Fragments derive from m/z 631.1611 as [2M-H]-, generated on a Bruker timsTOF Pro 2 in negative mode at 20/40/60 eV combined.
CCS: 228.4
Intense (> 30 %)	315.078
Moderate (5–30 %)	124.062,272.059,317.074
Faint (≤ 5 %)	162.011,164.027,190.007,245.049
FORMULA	C14H13ClN6O
FRAGMENTS	315.078 C14H12ClN6O-, 124.062 C4H6N5-
GROUPS	amide; benzene ring; indole; aryl chloride
SMILES	O=C(Cc1c[nH]c2cc(Cl)ccc12)NC1(c2nnn[nH]2)CC1
NAME	2-(6-chloro-1H-indol-3-yl)-N-[1-(1H-1,2,3,4-tetrazol-5-yl)cyclopropyl]acetamide
